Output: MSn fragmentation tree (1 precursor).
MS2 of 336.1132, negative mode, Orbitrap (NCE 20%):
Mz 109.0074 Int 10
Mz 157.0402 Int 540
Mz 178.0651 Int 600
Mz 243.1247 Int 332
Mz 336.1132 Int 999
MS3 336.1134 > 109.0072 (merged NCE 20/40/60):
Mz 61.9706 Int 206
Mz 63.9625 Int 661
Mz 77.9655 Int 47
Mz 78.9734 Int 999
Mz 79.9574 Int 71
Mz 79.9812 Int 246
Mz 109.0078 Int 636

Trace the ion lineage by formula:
C14H18N5O3S- -(C13H13N3O)-> CH5N2O2S-
adduct	[M-H]-
formula	C14H19N5O3S
smiles	CNS(=O)(=O)N1CCN(C(=O)Cc2c[nH]c3ncccc23)CC1
